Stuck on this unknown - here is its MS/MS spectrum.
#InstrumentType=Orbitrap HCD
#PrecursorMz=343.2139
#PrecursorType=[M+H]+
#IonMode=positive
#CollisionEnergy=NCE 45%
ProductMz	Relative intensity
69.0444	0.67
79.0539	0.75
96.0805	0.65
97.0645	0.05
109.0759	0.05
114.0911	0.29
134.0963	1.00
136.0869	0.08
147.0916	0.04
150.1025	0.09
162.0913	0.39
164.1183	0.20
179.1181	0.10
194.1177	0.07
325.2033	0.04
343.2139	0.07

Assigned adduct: [M+H]+. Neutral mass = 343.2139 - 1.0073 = 342.2066 Da.
Candidates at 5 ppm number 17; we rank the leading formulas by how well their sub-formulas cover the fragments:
C16H27FN4O3 -0.3 ppm, 100%
C19H26N4O2 +3.1 ppm, 100%
C17H31N2O3P -1.8 ppm, 92%
C18H31ClN2O2 -2.3 ppm, 82%
C12H26N10S +1.1 ppm, 80%
Equal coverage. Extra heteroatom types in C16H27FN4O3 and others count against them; C19H26N4O2 stands (+3.1 ppm, RDBE 9).
Top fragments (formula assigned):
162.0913 C10H12NO+, loss of C9H15N3O
134.0963 C9H12N+, loss of C10H15N3O2
96.0805 C6H10N+, loss of C13H17N3O2
79.0539 C6H7+, loss of C13H20N4O2
69.0444 C3H5N2+, loss of C16H22N2O2
Conclusion: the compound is Cc1cc(CCC(=O)NC2CC(Cn3cccn3)CC2O)cc(C)n1, formula C19H26N4O2.
